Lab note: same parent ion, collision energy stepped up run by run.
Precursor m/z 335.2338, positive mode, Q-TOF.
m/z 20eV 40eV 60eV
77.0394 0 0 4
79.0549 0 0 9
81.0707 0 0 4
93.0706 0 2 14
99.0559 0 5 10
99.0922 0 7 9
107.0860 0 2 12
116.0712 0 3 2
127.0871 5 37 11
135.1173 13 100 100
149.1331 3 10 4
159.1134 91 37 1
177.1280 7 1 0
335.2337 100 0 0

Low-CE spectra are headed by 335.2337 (C19H31N2O3+); high-CE spectra are headed by 135.1173 (C10H15+).
{"adduct": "[M+H]+", "fragments": "159.1134 C7H15N2O2+; 135.1173 C10H15+; 127.0871 C6H11N2O+; 107.0860 C8H11+; 93.0706 C7H9+", "formula": "C19H30N2O3", "smiles": "COC(=O)N1CCCN(C(=O)CC23CC4CC(CC(C4)C2)C3)CC1"}
